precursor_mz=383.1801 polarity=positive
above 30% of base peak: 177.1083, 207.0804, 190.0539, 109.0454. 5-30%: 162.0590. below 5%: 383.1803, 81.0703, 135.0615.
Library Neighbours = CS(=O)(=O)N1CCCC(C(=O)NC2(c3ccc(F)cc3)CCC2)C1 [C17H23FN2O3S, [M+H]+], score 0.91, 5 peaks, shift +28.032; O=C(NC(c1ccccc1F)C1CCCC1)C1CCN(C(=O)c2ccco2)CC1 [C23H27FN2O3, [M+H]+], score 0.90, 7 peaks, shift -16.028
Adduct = [M+H]+
Candidate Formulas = C19H27FN2O3S (+0.5 ppm), C17H29F3N2S2 (+1.0 ppm), C21H28ClFO3 (+4.5 ppm), C17H24F2N6S (-6.0 ppm), C13H28Cl2N8O (-9.1 ppm); 89 CHNOPSFCl formulas within 10 ppm
Formula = C19H27FN2O3S
Fragments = 190.0539 C7H12NO3S+, 177.1083 C12H14F+, 109.0454 C7H6F+
Smiles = CS(=O)(=O)N1CCCC(C(=O)NC(c2ccc(F)cc2)C2CCCC2)C1
Name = N-[cyclopentyl(4-fluorophenyl)methyl]-1-methanesulfonylpiperidine-3-carboxamide
Instrument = Bruker timsTOF Pro 2
Collision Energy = 20 eV
Ccs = 186.8
